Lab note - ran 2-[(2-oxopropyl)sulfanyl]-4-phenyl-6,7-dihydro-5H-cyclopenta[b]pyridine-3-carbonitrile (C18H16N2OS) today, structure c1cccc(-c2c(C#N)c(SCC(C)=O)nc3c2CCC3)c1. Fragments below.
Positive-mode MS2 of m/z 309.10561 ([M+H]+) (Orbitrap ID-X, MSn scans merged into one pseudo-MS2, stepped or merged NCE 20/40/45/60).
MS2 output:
165.06986 8
179.08544 4
190.06505 7
206.09641 5
218.08396 5
219.09174 4
224.10701 4
233.10741 6
237.04814 4
240.08416 7
251.06376 33
252.07160 10
253.07940 39
265.07944 24
267.09503 74
309.10552 100
